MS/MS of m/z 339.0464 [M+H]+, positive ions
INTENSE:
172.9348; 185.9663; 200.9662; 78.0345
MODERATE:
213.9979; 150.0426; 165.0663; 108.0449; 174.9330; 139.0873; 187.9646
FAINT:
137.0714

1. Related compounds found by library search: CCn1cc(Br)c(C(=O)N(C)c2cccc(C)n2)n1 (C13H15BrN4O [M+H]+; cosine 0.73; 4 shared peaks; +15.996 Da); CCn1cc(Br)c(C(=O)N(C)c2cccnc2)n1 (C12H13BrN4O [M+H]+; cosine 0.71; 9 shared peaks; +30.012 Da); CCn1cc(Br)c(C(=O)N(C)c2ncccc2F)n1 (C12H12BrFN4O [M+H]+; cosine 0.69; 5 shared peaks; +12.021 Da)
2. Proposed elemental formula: C13H15BrN4O2
3. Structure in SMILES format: CCn1ncc(Br)c1C(=O)N(C)c1ncccc1OC
4. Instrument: Bruker timsTOF Pro 2
5. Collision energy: 40 eV
